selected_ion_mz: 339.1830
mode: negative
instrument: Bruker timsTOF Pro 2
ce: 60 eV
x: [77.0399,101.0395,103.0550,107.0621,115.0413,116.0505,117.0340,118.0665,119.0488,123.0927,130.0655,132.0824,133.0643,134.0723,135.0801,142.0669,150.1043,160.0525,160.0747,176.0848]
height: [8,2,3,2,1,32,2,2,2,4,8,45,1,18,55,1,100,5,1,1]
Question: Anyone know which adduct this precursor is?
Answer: [M-H]-
Question: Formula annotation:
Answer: C19H24N4O2
Question: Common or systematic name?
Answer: N-(2-tert-butylpyrimidin-5-yl)-2-phenylmorpholine-4-carboxamide
Question: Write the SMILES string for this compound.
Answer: CC(C)(C)c1ncc(NC(=O)N2CCOC(c3ccccc3)C2)cn1
